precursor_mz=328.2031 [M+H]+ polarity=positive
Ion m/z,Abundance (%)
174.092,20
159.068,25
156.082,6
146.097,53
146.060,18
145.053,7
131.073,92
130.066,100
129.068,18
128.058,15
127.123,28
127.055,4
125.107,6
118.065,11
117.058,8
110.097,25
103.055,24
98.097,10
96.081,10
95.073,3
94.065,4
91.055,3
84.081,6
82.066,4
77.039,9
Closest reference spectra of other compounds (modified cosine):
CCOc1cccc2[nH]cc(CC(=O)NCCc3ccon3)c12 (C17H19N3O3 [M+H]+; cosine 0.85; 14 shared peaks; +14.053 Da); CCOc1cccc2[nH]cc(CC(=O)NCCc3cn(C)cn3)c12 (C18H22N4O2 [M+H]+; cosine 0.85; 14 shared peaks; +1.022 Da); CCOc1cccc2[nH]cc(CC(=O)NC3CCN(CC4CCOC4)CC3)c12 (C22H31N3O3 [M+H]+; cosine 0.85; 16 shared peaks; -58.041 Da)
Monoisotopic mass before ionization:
327.1947
Which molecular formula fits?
C19H25N3O2
Characteristic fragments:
130.066 = indolylmethyl (quinolinium); 77.039 = phenyl
Which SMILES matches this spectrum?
CCOc1cccc2[nH]cc(CC(=O)N3CC4CCN(C)C4C3)c12
MS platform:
Bruker timsTOF Pro 2
CE:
60 eV
Collision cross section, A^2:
168.6
